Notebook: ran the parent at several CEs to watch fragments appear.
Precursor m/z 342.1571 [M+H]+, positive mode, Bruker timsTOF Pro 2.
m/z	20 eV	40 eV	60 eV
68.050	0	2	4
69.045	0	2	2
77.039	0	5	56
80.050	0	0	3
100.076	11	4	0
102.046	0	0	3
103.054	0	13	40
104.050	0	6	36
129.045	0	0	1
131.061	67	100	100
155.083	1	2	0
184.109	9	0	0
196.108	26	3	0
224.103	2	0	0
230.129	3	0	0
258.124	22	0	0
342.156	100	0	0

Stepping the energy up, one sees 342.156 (C17H20N5O3+) lose its lead to 131.061 (C8H7N2+).
{"formula": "C17H19N5O3", "smiles": "COC1CC(c2nc(C)no2)N(C(=O)Cn2ncc3ccccc32)C1", "name": "2-(1H-indazol-1-yl)-1-[(2R,4R)-4-methoxy-2-(3-methyl-1,2,4-oxadiazol-5-yl)pyrrolidin-1-yl]ethan-1-one"}
